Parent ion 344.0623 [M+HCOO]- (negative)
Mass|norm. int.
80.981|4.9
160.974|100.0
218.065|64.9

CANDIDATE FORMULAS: C13H17NO3S2 (-3.0 ppm), C13H15ClFN3S (-6.1 ppm), C9H16F2N3O2PS (-9.3 ppm); 45 CHNOPSFCl formulas within 10 ppm
FORMULA: C13H17NO3S2
GROUPS: amide; sulfone; thiophene
SMILES: CS(=O)(=O)c1ccc(CNC(=O)C2CC2C2CC2)s1
INSTRUMENT: Bruker timsTOF Pro 2
COLLISION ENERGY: 40 eV
CCS: 180.4
